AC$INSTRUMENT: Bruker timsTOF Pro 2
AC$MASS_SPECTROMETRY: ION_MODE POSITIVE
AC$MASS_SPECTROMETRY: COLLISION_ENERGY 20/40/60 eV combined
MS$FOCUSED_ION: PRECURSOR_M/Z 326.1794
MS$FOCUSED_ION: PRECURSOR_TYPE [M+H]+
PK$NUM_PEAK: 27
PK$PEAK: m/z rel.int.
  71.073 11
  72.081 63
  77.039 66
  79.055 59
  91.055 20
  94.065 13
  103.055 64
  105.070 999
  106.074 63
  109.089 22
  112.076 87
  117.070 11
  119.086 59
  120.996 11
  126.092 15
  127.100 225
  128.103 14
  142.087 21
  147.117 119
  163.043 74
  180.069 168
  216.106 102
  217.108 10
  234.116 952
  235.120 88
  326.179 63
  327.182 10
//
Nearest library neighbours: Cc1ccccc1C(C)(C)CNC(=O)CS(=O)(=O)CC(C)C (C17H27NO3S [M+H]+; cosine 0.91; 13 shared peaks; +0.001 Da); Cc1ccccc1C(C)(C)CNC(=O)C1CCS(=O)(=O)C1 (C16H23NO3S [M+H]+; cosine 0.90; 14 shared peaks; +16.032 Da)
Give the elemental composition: C17H27NO3S
Any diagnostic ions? 77.039 = phenyl
Please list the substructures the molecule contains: amide; sulfone; benzene ring
Give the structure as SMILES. CCCS(=O)(=O)C(C)C(=O)NCC(C)(C)c1ccccc1C
